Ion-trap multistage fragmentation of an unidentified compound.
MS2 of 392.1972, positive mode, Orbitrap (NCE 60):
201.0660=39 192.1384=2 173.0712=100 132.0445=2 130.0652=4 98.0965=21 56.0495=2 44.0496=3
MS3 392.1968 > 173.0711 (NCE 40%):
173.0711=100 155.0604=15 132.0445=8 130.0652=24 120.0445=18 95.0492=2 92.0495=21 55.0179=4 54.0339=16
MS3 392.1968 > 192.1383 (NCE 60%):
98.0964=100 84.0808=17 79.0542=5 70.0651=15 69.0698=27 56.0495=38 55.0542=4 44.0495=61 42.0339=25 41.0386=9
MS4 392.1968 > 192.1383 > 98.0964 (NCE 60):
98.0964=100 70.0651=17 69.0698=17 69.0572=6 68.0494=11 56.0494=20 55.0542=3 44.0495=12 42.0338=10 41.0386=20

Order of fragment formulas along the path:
C23H26N3O3+ -(C13H17NO2)-> C10H9N2O+
C23H26N3O3+ -(C11H8N2O2)-> C12H18NO+ -(C6H6O)-> C6H12N+
1. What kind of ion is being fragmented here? [M+H]+
2. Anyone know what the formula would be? C23H25N3O3
3. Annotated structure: O=C(CCc1nc2ccccc2c(=O)[nH]1)N1CCC(COc2ccccc2)CC1
